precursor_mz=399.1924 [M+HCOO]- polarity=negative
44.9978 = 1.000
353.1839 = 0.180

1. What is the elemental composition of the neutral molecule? C21H26N2O3
2. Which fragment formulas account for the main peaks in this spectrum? 44.9978 CHO2-
3. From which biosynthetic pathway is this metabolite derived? Alkaloids / Tryptophan alkaloids
4. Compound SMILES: C1Cc2c([nH]c3ccccc23)C2CC3C(CCC(O)C3C(=O)OC)CN12
5. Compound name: .beta.-Yohimbine
6. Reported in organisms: Catharanthus roseus, Rauvolfia serpentina and 36 more
7. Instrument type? Orbitrap ID-X
8. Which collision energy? 15% (normalized)
